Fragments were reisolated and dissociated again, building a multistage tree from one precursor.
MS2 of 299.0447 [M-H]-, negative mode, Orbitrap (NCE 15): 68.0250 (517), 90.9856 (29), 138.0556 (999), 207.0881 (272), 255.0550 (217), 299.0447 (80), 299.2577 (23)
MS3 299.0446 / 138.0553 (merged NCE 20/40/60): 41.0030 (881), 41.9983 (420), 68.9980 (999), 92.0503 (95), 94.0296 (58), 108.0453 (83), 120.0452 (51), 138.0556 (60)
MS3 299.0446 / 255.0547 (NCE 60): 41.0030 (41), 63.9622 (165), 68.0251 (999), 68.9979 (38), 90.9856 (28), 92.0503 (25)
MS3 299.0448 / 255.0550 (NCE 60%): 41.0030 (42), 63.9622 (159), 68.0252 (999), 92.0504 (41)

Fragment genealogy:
C10H11N4O5S-, minus C3H3N3O3S gives C7H8NO2-
C10H11N4O5S-, minus CO2 gives C9H11N4O3S-
C10H11N4O5S-, minus CO2 gives C9H11N4O3S-
1. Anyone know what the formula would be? C10H12N4O5S
2. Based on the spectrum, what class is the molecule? Amino acids, peptides, and analogues
3. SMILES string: C1C(=O)N2C(C(=O)O)C(C)(Cn3ccnn3)S(=O)(=O)C12
4. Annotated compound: Tazobactam
